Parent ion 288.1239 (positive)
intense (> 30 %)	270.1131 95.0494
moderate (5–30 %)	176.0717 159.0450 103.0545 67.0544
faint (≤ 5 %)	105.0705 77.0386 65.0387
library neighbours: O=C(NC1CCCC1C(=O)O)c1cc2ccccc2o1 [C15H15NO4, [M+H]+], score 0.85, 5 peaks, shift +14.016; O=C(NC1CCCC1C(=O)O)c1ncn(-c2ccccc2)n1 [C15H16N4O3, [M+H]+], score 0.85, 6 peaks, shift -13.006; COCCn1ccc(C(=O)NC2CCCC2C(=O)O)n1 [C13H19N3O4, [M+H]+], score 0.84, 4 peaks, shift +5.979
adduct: [M+H]+
neutral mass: 287.1158
formula: C16H17NO4
fragments: 270.1131 C16H16NO3+, 176.0717 C10H10NO2+, 159.0450 C10H7O2+, 103.0545 C8H7+, 95.0494 C6H7O+
smiles: Cc1ccc2oc(C(=O)NC3CCCC3C(=O)O)cc2c1
instrument: Bruker timsTOF Pro 2
collision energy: 20/40/60 eV combined
ccs: 167.3
